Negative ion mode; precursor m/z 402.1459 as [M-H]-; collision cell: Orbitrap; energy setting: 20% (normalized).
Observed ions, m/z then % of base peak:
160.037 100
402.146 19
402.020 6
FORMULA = C18H24F3N3O2S
PRECURSOR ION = C18H23F3N3O2S-
GROUPS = tertiary amine; urea; thioether; benzene ring; trifluoromethyl
SMILES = O=C(NCC1(N2CCSCC2)CCOCC1)Nc1cccc(C(F)(F)F)c1
